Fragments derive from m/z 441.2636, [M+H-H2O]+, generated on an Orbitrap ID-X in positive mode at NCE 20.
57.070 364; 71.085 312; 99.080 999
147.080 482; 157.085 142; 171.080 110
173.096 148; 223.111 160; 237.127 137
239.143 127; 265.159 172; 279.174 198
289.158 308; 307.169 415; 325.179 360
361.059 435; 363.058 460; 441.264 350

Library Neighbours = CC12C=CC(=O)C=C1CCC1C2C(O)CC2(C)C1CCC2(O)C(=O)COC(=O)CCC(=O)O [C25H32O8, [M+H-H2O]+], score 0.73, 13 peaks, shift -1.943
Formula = C27H38O6
Fragments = 325.179 C21H25O3+, 307.169 C21H23O2+, 147.080 C10H11O+, 99.080 C6H11O+, 57.070 C4H9+
Class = Lipids and lipid-like molecules > Steroids and steroid derivatives > Pregnane steroids
Groups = ester; ketone; alcohol; steroid-type tetracycle
Smiles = CC(C)(C)CC(=O)OCC(=O)C1(O)CCC2C3CCC4=CC(=O)C=CC4(C)C3C(O)CC21C
Name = prednisolone tebutate
